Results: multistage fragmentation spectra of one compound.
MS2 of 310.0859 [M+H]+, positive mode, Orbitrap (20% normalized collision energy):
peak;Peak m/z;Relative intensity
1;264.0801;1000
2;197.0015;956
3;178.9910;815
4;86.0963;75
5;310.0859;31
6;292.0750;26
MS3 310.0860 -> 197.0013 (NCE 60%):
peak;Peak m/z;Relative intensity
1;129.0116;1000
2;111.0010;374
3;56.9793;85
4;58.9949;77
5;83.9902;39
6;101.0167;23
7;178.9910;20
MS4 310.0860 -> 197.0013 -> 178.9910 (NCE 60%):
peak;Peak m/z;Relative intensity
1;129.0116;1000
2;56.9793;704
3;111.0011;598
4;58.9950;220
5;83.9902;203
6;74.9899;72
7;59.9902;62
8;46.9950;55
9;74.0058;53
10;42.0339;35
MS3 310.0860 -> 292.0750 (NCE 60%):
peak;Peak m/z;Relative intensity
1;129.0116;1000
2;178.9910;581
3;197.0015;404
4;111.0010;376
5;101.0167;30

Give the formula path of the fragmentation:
C13H16N3O4S+ -(H2O)-> C13H14N3O3S+
{"formula": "C13H15N3O4S", "smiles": "CC(C)CC(NC(=O)c1cnc2sccn2c1=O)C(=O)O"}
